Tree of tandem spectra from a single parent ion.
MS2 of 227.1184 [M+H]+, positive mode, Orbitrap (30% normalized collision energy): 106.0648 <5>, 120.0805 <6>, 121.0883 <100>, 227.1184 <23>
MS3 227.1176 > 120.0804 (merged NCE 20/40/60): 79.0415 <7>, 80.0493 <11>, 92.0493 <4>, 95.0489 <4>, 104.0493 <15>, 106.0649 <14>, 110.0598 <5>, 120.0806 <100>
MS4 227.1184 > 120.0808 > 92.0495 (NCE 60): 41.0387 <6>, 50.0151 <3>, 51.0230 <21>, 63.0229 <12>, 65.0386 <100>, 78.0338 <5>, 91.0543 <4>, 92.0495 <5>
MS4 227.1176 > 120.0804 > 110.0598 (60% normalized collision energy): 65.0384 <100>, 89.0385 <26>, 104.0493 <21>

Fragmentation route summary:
C14H15N2O+ -(C6H5NO)-> C8H10N+ -(C2H4)-> C6H6N+
Q: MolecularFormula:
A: C14H14N2O
Q: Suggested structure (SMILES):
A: CC(C)(C(=O)c1cccnc1)c1cccnc1
Q: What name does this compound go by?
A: metyrapone
